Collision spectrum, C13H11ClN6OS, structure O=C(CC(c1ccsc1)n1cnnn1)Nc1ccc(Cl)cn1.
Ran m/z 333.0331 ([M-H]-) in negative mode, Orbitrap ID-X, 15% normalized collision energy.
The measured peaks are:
low (below 5%)	305.0258
mid (5-30%)	169.0165
high (above 30% of base peak)	69.0201	127.0061	333.0322
